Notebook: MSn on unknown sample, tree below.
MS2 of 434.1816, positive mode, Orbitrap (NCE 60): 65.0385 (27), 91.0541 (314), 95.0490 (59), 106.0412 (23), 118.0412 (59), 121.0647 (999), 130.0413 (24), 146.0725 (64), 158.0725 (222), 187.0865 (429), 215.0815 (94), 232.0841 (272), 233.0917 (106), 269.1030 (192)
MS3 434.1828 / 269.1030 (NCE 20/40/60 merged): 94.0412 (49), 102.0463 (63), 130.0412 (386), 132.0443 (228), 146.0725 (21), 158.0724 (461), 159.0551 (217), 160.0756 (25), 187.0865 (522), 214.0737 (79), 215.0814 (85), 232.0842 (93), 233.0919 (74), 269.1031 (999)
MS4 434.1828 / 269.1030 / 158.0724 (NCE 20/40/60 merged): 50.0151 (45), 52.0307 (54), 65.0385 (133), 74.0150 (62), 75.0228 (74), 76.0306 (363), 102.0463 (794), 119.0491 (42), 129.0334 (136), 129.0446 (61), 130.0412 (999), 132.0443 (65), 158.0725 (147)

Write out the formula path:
C23H24N5O4+, minus C9H11NO2 gives C14H13N4O2+
adduct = [M+H]+
formula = C23H23N5O4
smiles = CCOc1ccc(-c2cc3c(=O)n(CC(=O)NCc4cccc(OC)c4)ncn3n2)cc1
